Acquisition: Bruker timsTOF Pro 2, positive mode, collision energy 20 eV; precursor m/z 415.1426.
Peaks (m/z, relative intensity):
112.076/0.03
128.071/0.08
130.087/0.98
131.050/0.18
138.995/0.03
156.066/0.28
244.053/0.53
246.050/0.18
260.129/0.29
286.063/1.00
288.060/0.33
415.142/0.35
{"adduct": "[M+H]+", "neutral_mass": "414.1346", "precursor_ion": "C22H24ClN2O4+", "fragments": "286.063 C16H13ClNO2+, 260.129 C15H18NO3+, 244.053 C14H11ClNO+, 156.066 C7H10NO3+, 130.087 C6H12NO2+", "formula": "C22H23ClN2O4", "rdbe": "12", "groups": "carboxylic acid; amide; benzene ring; piperidine; aryl chloride", "smiles": "O=C(NC(CC(=O)N1CCCC(C(=O)O)C1)c1ccccc1)c1ccccc1Cl"}
